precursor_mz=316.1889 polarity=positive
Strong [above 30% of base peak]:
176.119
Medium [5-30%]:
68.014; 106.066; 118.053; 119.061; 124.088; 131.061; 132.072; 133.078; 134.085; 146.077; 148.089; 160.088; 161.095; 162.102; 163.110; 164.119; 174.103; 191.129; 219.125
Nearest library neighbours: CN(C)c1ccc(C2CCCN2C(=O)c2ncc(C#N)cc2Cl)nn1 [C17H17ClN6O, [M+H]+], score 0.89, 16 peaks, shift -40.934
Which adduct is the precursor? [M+H]+
Candidate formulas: C15H21N7O (+2.7 ppm), C10H21F4N7 (+6.9 ppm), C9H26ClN7O3 (+9.7 ppm); 22 CHNOPSFCl formulas within 10 ppm
What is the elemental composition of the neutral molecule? C15H21N7O
Which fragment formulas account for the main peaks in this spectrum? 219.125 C11H15N4O+; 176.119 C10H14N3+; 174.103 C10H12N3+; 164.119 C9H14N3+; 162.102 C9H12N3+; 134.085 C8H10N2+; 133.078 C8H9N2+; 131.061 C8H7N2+
Mass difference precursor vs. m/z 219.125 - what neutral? C4H7N3
Tentative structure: CCn1nncc1C(=O)N1CCCC1c1ccc(N(C)C)nn1
So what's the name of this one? 6-[1-(1-ethyl-1H-1,2,3-triazole-5-carbonyl)pyrrolidin-2-yl]-N,N-dimethylpyridazin-3-amine
Instrument: Bruker timsTOF Pro 2
Which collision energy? 40 eV
CCS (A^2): 178.2
